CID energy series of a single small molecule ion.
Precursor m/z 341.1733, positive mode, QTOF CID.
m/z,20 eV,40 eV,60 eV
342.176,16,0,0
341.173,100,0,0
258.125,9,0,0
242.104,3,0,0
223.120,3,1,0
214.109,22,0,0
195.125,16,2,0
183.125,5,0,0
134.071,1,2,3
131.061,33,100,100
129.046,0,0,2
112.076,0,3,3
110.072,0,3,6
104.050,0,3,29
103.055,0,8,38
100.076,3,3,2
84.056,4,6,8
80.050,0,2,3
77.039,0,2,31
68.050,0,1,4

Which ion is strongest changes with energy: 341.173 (C17H21N6O2+) at the low end, 131.061 (C8H7N2+) at the high end.
adduct	[M+H]+
formula	C17H20N6O2
smiles	COC1CC(c2nncn2C)N(C(=O)Cn2ncc3ccccc32)C1
